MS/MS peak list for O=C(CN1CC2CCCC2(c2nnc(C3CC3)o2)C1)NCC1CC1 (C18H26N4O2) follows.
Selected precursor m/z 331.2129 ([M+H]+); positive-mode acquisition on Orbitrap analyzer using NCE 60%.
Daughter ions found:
s > 30 %: 122.096
m 5–30 %: 232.144 / 189.102 / 165.102 / 95.085 / 94.065
